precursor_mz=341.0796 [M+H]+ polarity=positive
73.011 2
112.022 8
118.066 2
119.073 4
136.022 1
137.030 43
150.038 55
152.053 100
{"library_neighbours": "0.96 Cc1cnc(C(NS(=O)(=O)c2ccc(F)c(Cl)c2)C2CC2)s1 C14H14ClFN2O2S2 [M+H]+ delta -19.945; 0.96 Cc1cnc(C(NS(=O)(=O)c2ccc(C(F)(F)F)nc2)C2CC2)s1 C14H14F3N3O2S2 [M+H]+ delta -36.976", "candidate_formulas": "C15H9FN6O3 (+0.9 ppm), C15H17FN2O2S2 (+2.3 ppm), C14H13F5O4 (-3.2 ppm), C15H9F5N4 (-7.1 ppm), C9H18Cl2N8S (-8.5 ppm); 112 CHNOPSFCl formulas within 10 ppm", "formula": "C15H17FN2O2S2", "rdbe": "8", "smiles": "Cc1cnc(C(NS(=O)(=O)c2c(C)cccc2F)C2CC2)s1", "instrument": "Bruker timsTOF Pro 2", "collision_energy": "40 eV", "ccs": "172.6"}
